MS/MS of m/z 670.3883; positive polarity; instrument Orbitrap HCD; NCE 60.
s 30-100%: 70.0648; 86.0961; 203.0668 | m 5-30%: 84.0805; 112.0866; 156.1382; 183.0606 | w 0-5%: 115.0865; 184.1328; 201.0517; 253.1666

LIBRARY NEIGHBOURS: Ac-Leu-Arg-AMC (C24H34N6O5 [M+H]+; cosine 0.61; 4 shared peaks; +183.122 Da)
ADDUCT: [M+H]+
FORMULA: C35H49F2N7O4
SMILES: CCC(CC)(NC(=O)C(C)C)C(=O)NC(CCCN=C(N)N)C(=O)NC1(C(=O)NC(c2ccc(F)cc2)c2ccc(F)cc2)CCCC1
